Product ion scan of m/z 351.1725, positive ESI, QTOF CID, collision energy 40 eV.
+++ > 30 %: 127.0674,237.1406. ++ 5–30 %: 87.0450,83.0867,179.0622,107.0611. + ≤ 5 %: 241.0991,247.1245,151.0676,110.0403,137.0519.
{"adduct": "[M+H]+", "neutral_mass": "350.1642", "formula": "C18H23FN2O4", "fragments": "241.0991 C11H14FN2O3+, 237.1406 C13H18FN2O+, 179.0622 C9H8FN2O+, 127.0674 C6H8FN2+, 87.0450 C4H7O2+, 83.0867 C6H11+", "smiles": "C1COCC(C(=O)Nc2ccc(F)c(NC(=O)C3CCCCC3)c2)O1"}
